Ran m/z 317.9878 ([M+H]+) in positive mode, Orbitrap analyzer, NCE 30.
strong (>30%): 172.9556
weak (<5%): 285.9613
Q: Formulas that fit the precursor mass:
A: C8H10Cl2FN3O3S (+0.4 ppm), C10H3F3N3O4P (-2.5 ppm), C11H9Cl2N3O2S (+4.0 ppm); 33 CHNOPSFCl formulas within 5 ppm
Q: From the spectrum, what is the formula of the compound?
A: C11H9Cl2N3O2S
Q: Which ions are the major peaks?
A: 172.9556 C7H3Cl2O+
Q: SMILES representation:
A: COCc1nnc(NC(=O)c2c(Cl)cccc2Cl)s1
Q: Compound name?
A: 2,6-dichloro-N-[5-(methoxymethyl)-1,3,4-thiadiazol-2-yl]benzamide
